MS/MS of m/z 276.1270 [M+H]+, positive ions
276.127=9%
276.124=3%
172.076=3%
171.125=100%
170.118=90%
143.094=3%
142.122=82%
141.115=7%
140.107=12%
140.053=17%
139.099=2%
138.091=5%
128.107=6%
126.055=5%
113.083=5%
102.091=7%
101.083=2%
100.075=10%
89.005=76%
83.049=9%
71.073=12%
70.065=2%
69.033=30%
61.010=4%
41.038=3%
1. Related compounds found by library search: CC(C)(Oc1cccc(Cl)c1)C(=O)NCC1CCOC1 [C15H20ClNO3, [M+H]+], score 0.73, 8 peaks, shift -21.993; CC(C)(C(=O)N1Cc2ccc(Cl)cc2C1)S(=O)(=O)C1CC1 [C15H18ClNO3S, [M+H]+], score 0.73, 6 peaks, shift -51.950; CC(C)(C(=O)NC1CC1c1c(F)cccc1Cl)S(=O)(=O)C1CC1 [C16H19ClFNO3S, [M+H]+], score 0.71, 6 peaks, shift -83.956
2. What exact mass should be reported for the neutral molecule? 275.1191
3. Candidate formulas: C10H15F2N5O2 (+1.2 ppm), C12H21NO4S (+2.2 ppm), C15H18ClN3 (+2.9 ppm), C14H23Cl2N (-3.7 ppm); 9 CHNOPSFCl formulas within 5 ppm
4. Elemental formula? C12H21NO4S
5. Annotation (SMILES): COC1CCN(C(=O)C(C)(C)S(=O)(=O)C2CC2)C1
6. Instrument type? Orbitrap ID-X
7. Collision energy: NCE 30%
